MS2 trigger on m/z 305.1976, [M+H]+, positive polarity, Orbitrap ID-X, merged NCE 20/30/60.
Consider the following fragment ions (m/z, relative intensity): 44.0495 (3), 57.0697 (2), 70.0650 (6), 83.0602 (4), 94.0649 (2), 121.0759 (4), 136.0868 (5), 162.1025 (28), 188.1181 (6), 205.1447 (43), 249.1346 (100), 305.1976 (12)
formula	C16H24N4O2
smiles	c1cc(N2CCN(C(=O)OC(C)(C)C)CC2)nnc1C1CC1
